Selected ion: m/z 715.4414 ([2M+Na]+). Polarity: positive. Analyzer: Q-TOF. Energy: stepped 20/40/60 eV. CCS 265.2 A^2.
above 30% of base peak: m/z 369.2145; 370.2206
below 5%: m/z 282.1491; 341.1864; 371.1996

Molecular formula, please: C20H30N2O3
Structural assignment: COc1ccc(C(C)(C)CNC(=O)C2(N3CCOCC3)CCC2)cc1
Record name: N-[2-(4-methoxyphenyl)-2-methylpropyl]-1-(morpholin-4-yl)cyclobutane-1-carboxamide
